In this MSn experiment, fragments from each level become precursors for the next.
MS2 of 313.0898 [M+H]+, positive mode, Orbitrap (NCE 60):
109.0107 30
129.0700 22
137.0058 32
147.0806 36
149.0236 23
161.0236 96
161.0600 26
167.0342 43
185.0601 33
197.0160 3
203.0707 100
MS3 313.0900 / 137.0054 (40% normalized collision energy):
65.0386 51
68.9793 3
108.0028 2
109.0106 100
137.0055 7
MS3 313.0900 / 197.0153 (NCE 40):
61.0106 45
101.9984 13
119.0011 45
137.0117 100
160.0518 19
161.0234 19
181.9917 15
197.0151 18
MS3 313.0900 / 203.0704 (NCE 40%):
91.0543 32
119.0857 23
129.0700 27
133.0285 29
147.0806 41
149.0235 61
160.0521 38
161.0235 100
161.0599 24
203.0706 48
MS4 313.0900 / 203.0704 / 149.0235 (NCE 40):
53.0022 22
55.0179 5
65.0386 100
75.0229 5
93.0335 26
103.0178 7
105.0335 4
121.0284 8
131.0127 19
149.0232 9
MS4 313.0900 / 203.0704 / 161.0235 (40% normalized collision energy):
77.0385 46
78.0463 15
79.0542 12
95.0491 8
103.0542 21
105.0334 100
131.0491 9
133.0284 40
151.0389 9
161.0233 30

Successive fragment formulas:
C18H17O3S+, minus C11H12O2 gives C7H5OS+
C18H17O3S+, minus C6H6S gives C12H11O3+, minus C4H6 gives C8H5O3+
C18H17O3S+, minus C6H6S gives C12H11O3+, minus C3H6 gives C9H5O3+
Formula: C18H16O3S
Name: SYP-5
Smiles: c1(C(=O)C=Cc2cccs2)ccc2c(c1O)C=CC(C)(C)O2
